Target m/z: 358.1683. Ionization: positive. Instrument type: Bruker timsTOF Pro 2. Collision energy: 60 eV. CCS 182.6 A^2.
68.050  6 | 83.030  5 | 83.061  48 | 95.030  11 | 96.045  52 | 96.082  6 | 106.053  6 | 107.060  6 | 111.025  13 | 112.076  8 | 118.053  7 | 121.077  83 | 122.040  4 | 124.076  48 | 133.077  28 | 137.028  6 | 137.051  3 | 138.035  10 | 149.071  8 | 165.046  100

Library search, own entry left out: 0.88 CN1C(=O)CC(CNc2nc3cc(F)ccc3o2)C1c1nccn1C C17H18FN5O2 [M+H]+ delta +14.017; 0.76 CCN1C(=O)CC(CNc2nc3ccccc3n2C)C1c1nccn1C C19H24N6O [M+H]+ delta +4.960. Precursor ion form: [M+H]+. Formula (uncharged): C18H20FN5O2. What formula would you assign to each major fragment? 165.046 C8H6FN2O+; 121.077 C7H9N2+; 83.061 C4H7N2+. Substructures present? lactam, benzene ring, imidazole, aryl fluoride. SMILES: CCN1C(=O)CC(CNc2nc3cc(F)ccc3o2)C1c1nccn1C.
